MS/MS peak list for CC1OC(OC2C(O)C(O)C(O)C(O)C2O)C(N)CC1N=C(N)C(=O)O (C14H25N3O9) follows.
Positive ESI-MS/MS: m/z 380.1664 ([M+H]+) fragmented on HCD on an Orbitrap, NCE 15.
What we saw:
200.103 (57), 156.113 (26), 139.087 (3), 112.076 (100), 70.065 (5), 59.060 (3), 45.045 (3)
